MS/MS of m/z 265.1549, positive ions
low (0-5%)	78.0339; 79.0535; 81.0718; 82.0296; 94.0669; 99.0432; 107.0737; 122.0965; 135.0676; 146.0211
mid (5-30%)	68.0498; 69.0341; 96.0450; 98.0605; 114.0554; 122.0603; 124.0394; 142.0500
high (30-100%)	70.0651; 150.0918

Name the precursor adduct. [M+H]+. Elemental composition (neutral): C14H20N2O3. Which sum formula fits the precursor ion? C14H21N2O3+. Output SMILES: CCn1c(C)cc(C(=O)N2CCC(C(=O)O)C2)c1C. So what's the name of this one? 1-(1-ethyl-2,5-dimethyl-1H-pyrrole-3-carbonyl)pyrrolidine-3-carboxylic acid. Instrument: Bruker timsTOF Pro 2. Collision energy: 40 eV. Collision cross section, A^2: 161.4.
